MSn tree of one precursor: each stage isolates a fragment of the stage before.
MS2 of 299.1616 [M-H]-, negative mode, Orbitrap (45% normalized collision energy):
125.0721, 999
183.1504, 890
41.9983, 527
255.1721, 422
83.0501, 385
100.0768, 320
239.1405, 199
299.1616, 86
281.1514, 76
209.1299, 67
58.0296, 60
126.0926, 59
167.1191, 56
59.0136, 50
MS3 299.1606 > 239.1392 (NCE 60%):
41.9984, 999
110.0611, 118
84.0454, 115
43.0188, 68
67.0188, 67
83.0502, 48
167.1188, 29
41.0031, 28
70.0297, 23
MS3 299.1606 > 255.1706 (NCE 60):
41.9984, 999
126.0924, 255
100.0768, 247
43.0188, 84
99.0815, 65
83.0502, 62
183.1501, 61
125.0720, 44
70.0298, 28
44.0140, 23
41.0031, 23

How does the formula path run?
C14H23N2O5- -(C2H4O2)-> C12H19N2O3-
C14H23N2O5- -(CO2)-> C13H23N2O3-
Question: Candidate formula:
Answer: C14H24N2O5
Question: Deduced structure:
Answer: CCOC(=O)N1CCC(NC(=O)CC(C)CC(=O)O)CC1
Question: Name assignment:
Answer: 5-{[1-(ethoxycarbonyl)piperidin-4-yl]amino}-3-methyl-5-oxopentanoic acid
